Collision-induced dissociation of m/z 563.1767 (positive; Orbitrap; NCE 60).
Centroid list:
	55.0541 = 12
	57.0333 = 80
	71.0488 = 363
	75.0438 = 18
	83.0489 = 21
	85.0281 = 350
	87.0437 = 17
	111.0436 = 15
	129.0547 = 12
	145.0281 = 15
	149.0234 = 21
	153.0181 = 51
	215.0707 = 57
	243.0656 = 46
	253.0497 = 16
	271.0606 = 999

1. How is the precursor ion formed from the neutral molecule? [M+H]+
2. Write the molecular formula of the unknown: C27H30O13
3. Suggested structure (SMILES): CC1OC(Oc2ccc(-c3coc4cc(OC5OC(C)C(O)C(O)C5O)cc(O)c4c3=O)cc2)C(O)C(O)C1O
